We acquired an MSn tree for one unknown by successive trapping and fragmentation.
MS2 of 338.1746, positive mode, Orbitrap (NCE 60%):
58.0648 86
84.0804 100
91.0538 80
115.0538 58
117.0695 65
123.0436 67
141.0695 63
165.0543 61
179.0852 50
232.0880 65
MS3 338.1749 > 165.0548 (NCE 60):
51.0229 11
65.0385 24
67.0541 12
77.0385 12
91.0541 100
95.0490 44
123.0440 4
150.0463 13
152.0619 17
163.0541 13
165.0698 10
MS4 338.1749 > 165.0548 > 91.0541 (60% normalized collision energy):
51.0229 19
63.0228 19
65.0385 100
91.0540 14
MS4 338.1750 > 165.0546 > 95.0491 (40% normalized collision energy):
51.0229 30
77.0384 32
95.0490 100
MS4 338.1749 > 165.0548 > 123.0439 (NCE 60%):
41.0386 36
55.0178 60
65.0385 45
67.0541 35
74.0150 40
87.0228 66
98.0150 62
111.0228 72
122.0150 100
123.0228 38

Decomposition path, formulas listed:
C21H24NO3+ -(C12H15N)-> C9H9O3+ -(C2H2O3)-> C7H7+
C21H24NO3+ -(C12H15N)-> C9H9O3+ -(C2H2O)-> C7H7O2+
Which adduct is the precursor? [M+H]+. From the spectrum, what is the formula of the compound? C21H23NO3. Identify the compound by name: Olopatadine. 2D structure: CN(C)CCC=C1c2ccccc2COc2ccc(CC(=O)O)cc21.
